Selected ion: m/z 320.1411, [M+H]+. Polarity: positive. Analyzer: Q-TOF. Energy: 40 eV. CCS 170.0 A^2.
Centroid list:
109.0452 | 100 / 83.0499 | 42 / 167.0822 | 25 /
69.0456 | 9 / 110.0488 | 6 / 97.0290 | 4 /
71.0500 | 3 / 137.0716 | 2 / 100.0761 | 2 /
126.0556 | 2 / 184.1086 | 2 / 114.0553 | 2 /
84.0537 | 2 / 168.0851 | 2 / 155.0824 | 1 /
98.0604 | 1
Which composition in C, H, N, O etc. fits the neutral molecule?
C16H18FN3O3
Candidate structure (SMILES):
Cc1noc(C2OCCC2CNC(=O)Cc2ccccc2F)n1
